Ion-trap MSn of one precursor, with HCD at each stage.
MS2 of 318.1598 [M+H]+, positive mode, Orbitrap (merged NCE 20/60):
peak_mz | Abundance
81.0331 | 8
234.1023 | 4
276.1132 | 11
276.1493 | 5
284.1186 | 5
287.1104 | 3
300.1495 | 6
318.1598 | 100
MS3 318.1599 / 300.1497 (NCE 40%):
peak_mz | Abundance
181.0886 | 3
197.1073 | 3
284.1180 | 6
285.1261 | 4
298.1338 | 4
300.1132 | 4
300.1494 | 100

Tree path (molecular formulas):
C20H20N3O+, minus H2O gives C20H18N3+
Formula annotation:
C20H19N3O
Can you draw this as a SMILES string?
c1ccc(-c2c3c(nn2-c2ccccc2)CC(C)(C)CC3=O)cn1
